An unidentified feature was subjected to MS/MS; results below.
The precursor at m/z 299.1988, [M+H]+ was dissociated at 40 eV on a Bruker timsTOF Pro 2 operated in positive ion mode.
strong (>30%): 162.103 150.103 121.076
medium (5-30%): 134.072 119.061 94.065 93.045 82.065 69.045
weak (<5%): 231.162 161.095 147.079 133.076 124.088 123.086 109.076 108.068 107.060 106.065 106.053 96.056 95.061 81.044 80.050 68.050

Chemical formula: C16H22N6
Best-matching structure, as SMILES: c1c[nH]c(C2CCCN2Cc2nnc(C3CC3)n2C2CC2)n1
